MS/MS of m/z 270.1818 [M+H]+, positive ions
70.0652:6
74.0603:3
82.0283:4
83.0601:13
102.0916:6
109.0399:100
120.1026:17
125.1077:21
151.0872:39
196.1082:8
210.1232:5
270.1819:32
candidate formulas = C13H23N3O3 (+2.2 ppm), C11H25F2N3S (+3.0 ppm), C8H24ClN7O (+5.3 ppm), C13H26ClF2N (+8.7 ppm); 8 CHNOPSFCl formulas within 10 ppm
formula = C13H23N3O3
smiles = COCCC(CO)NC(=O)c1cnn(C(C)C)c1C
instrument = Bruker timsTOF Pro 2
collision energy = 20/40/60 eV combined
ccs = 167.5
